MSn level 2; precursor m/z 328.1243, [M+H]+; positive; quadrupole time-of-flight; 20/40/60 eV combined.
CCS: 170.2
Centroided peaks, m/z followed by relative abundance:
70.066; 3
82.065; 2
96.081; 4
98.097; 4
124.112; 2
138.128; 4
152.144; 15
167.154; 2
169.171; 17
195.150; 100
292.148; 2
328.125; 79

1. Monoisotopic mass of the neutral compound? 327.1172
2. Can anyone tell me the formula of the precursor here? C15H23ClN3OS+
3. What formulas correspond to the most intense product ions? 195.150 C11H19N2O+; 169.171 C10H21N2+; 152.144 C10H18N+; 138.128 C9H16N+; 98.097 C6H12N+
4. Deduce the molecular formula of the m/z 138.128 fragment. C9H16N+
5. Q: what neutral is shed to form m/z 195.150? C4H4ClNS
6. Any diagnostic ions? 70.066 = pyrrolinium (proline/pyrrolidine immonium)
7. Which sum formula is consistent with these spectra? C15H22ClN3OS
8. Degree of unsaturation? 6
9. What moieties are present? tertiary amine; urea; piperidine; pyrrolidine; thiophene; aryl chloride
10. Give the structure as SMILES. CN1CCC(C2CCN(C(=O)Nc3ccsc3Cl)C2)CC1
